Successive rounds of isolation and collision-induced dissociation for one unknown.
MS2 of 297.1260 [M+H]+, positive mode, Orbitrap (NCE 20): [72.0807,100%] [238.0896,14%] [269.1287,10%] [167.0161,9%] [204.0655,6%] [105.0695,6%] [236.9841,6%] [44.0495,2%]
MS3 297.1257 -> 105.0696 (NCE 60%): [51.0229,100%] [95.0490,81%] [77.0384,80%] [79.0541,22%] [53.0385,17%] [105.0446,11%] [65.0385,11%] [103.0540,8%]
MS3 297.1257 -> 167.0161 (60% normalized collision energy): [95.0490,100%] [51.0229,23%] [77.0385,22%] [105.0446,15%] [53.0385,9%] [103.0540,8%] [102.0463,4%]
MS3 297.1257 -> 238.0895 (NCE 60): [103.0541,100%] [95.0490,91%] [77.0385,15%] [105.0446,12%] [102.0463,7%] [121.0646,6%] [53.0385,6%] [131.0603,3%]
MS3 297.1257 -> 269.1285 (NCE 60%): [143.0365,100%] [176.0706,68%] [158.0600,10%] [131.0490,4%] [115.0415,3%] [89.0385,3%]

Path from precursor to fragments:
C14H21N2O3S+ -(C6H12N2O3S)-> C8H9+
C14H21N2O3S+ -(C6H14N2O)-> C8H7O2S+
C14H21N2O3S+ -(C2H5NO)-> C12H16NO2S+
- What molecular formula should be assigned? C14H20N2O3S
- Enter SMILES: C=Cc1ccc(S(=O)(=O)N(CCC)CC(=O)NC)cc1
